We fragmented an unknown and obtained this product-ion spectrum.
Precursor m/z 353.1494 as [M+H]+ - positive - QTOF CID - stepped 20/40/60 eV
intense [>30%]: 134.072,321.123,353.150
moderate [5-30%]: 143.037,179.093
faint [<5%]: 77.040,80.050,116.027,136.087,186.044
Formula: C15H21ClN6O2
Smiles: COCc1nc2n(n1)CC(NC(=O)Cn1nc(C)c(Cl)c1C)CC2
